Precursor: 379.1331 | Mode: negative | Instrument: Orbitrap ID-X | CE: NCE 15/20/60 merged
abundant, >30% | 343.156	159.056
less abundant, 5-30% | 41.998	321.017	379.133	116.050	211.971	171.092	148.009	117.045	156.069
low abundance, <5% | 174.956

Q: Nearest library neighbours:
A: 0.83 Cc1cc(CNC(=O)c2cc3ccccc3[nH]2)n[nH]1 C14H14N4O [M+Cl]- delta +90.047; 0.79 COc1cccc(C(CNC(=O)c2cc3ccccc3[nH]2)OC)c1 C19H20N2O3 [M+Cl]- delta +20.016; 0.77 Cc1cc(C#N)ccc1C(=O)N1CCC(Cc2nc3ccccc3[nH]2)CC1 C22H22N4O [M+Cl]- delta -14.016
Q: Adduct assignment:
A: [M+Cl]-
Q: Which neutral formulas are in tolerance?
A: C21H20N4O (0.0 ppm), C13H21F5N4O (+0.4 ppm), C13H24N6O3S (+1.9 ppm), C11H29N4O4PS (-2.9 ppm); 27 CHNOPSFCl formulas within 5 ppm
Q: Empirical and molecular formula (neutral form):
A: C21H20N4O
Q: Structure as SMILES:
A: Cn1nccc1-c1ccc(CCNC(=O)c2cc3ccccc3[nH]2)cc1
